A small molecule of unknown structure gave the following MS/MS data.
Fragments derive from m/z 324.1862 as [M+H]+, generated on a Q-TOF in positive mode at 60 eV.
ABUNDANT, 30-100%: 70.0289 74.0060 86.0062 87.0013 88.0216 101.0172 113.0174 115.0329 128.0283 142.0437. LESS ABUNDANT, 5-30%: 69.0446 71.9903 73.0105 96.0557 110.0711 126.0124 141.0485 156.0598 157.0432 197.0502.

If [M+H]+ is correct, the neutral compound is 324.1862 - 1.0073 = 323.1789 Da.
Neutral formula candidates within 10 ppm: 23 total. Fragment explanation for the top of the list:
C12H26FN5O2S -0.6 ppm, 94%
C13H30N3O2PS -2.2 ppm, 98%
C15H25N5OS +2.9 ppm, 100%
C13H27FN3O3P +4.7 ppm, 75%
C12H29N5OS2 -7.5 ppm, 56%
Rather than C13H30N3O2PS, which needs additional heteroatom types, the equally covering C15H25N5OS is selected (+2.9 ppm, RDBE 6).
Can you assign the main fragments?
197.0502 C7H9N4OS+, loss of C8H17N
142.0437 C5H8N3S+, loss of C10H18N2O
128.0283 C4H6N3S+, loss of C11H20N2O
113.0174 C4H5N2S+, loss of C11H21N3O
101.0172 C3H5N2S+, loss of C12H21N3O
87.0013 C2H3N2S+, loss of C13H23N3O
70.0289 C3H4NO+, loss of C12H22N4S
Matched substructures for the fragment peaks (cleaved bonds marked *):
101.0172 *c1nc(C)ns1
87.0013 *c1nsc(*)n1
Conclusion: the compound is CCCC1CC1NC(=O)N1CCCN(c2nc(C)ns2)CC1, formula C15H25N5OS.
